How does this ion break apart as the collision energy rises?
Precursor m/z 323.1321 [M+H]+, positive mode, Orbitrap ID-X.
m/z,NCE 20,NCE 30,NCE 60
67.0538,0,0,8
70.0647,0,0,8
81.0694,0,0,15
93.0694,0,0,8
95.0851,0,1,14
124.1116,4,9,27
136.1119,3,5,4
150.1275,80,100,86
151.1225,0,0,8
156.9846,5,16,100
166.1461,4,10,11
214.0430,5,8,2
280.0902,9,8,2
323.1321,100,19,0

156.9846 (C7H3ClFO+) becomes the base peak at high energy, while 323.1321 (C17H21ClFN2O+) holds that role at low energy.
1. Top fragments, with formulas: 166.1461 C10H18N2+, 156.9846 C7H3ClFO+, 150.1275 C10H16N+, 124.1116 C8H14N+, 95.0851 C7H11+, 81.0694 C6H9+
2. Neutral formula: C17H20ClFN2O
3. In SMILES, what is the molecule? O=C(c1ccc(F)cc1Cl)N1CC(N2CC3CCCC3C2)C1
